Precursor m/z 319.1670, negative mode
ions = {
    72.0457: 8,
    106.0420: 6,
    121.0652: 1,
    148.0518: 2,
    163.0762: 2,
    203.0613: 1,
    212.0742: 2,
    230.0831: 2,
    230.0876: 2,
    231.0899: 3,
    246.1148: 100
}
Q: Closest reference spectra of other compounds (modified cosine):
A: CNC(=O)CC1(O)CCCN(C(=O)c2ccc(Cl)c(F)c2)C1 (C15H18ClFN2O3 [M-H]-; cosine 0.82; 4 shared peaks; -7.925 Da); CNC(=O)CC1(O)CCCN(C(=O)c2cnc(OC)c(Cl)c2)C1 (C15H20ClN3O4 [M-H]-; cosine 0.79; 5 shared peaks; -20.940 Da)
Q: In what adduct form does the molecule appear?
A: [M-H]-
Q: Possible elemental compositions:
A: C17H24N2O4 (+2.1 ppm), C20H23F3 (-2.8 ppm), C16H29ClO4 (-3.6 ppm), C14H28N2O4S (-8.4 ppm), C14H25F5O2 (-10.0 ppm); 27 CHNOPSFCl formulas within 10 ppm
Q: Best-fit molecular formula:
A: C17H24N2O4
Q: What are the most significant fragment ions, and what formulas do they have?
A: 246.1148 C14H16NO3-; 106.0420 C7H6O-; 72.0457 C3H6NO-
Q: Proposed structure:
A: CNC(=O)CC1(O)CCCN(C(=O)c2ccc(C)c(OC)c2)C1
Q: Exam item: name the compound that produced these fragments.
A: 2-[3-hydroxy-1-(3-methoxy-4-methylbenzoyl)piperidin-3-yl]-N-methylacetamide
Q: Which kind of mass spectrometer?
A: Bruker timsTOF Pro 2
Q: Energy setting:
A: 20/40/60 eV combined
Q: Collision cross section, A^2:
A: 176.0
